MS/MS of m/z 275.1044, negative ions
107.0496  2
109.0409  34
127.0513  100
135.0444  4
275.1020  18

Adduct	[M-H]-
Neutral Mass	276.1110
Formula	C14H16N2O4
Fragments	135.0444 C8H7O2-; 127.0513 C5H7N2O2-; 109.0409 C5H5N2O-
Smiles	O=C1CCC(C(=O)NCCc2ccc3c(c2)OCO3)N1
Instrument	Bruker timsTOF Pro 2
Collision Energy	20 eV
Ccs	168.7
